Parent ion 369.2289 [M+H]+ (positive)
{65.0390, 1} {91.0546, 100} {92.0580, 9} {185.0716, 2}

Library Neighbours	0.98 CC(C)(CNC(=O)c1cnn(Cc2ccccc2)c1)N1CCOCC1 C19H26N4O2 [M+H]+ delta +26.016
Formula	C21H28N4O2
Smiles	O=C(c1cnn(Cc2ccccc2)c1)N1CCC(CN2CCOCC2)CC1
Instrument	Bruker timsTOF Pro 2
Collision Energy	60 eV
Ccs	189.2
